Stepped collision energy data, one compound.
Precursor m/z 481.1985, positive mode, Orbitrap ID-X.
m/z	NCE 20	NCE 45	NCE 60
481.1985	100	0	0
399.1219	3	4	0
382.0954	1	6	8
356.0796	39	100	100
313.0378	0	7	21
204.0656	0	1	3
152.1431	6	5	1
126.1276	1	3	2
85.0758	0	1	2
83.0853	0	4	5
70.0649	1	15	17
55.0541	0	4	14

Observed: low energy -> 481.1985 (C26H30ClN4O3+) base peak; high energy -> 356.0796 (C18H15ClN3O3+) base peak.
ADDUCT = [M+H]+
FRAGMENTS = 356.0796 C18H15ClN3O3+, 313.0378 C16H10ClN2O3+, 70.0649 C4H8N+, 55.0541 C4H7+
FORMULA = C26H29ClN4O3
SMILES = COC(=O)c1ccc2c(=O)n(-c3ccc(Cl)cc3)c(N3CCN(C4CCCCC4)CC3)nc2c1
